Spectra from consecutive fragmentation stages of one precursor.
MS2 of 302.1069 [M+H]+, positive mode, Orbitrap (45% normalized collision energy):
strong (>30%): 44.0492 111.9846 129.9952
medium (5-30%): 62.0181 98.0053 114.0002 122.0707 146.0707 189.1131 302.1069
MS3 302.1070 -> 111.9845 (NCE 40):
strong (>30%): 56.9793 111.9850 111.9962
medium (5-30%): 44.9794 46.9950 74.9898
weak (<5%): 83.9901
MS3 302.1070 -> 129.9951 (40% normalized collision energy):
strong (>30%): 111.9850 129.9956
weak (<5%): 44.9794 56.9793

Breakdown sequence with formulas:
C14H16N5OS+ -(C10H14N4)-> C4H2NOS+
Q: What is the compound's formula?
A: C14H15N5OS
Q: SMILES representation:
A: O=C(c1cscn1)N1CC2CN(c3cnccn3)CC2C1
